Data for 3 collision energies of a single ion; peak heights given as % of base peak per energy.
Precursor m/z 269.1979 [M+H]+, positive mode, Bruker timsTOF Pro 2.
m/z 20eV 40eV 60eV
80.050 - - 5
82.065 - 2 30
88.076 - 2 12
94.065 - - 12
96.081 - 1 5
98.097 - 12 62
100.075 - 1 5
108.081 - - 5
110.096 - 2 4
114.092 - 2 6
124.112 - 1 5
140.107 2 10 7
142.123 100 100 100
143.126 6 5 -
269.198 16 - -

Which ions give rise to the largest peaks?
142.123 C8H16NO+; 98.097 C6H12N+; 94.065 C6H8N+; 88.076 C4H10NO+; 82.065 C5H8N+
Elemental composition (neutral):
C13H24N4O2
Structure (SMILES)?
CCc1nc(CNCC2CCN(CCO)CC2)no1
